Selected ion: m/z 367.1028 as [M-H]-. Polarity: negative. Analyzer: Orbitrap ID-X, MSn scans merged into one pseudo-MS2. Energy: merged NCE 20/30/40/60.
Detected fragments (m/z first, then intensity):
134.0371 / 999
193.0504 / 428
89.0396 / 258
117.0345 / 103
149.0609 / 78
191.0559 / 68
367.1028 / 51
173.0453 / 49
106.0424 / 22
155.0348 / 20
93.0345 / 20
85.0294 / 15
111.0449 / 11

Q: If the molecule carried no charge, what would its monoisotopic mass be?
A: 368.1107
Q: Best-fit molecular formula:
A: C17H20O9
Q: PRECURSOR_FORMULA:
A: C17H19O9-
Q: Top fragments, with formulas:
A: 193.0504 C10H9O4-; 191.0559 C7H11O6-; 173.0453 C7H9O5-; 149.0609 C9H9O2-; 134.0371 C8H6O2-; 117.0345 C8H5O-; 89.0396 C7H5-
Q: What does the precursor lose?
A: C10H8O3 (a feruloyl unit) to 191.0559
Q: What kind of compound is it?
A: Alcohols and polyols
Q: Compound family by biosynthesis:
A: Shikimates and Phenylpropanoids / Phenylpropanoids (C6-C3) / Cinnamic acids and derivatives
Q: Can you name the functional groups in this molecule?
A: carboxylic acid, ester, phenol, alcohol, methoxy, benzene ring
Q: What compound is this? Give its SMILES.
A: COc1cc(C=CC(=O)OC2CC(O)(C(=O)O)CC(O)C2O)ccc1O
Q: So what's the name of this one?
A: 3-Feruloylquinic acid
Q: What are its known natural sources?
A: Coffea canephora, Artemisia annua, Prunus cerasus, Prunus avium and 18 more
